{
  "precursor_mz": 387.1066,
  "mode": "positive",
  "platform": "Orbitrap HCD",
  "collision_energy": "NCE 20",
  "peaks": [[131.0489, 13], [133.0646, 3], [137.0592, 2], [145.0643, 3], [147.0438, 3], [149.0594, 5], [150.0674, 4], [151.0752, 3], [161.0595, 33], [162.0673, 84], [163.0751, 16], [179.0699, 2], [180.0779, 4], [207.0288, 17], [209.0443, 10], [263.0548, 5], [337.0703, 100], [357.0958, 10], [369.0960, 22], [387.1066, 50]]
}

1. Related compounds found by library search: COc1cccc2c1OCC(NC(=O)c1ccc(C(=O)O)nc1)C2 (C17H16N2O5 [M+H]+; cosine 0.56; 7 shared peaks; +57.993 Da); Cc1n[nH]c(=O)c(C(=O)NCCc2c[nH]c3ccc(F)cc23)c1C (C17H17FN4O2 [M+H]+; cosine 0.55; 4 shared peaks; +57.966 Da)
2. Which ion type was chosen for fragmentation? [M+H]+
3. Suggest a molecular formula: C20H18O8
4. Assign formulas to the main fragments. 369.0960 C20H17O7+; 337.0703 C19H13O6+; 209.0443 C10H9O5+; 207.0288 C10H7O5+; 163.0751 C10H11O2+; 162.0673 C10H10O2+; 161.0595 C10H9O2+; 131.0489 C9H7O+
5. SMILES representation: COc1cc(C2Oc3c(OC)cc4ccc(=O)oc4c3OC2CO)ccc1O
6. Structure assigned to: Cleomiscosin A
7. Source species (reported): Hibiscus taiwanensis, Brucea javanica, Jatropha multifida and 9 more
